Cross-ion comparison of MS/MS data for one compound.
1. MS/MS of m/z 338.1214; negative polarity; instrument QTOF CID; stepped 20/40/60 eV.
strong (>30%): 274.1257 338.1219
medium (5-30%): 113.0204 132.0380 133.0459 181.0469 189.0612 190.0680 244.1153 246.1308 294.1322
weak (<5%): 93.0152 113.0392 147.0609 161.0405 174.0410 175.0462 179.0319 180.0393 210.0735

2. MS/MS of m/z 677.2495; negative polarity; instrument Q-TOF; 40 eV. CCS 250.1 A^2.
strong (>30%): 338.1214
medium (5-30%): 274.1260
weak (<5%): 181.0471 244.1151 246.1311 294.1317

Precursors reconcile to 339.1287 from 338.1214 as [M-H]-; 339.1284 from 677.2495 as [2M-H]-.
formula	C17H19F2NO4
fragments	from the [M-H]- precursor, 294.1322 C16H18F2NO2-; 181.0469 C10H7F2O-; 133.0459 C9H6F-; 132.0380 C9H5F-; 113.0204 C6H3F2-
smiles	C1COCCC1N(CC(=O)O)C(=O)C1CC1c1ccc(F)cc1F
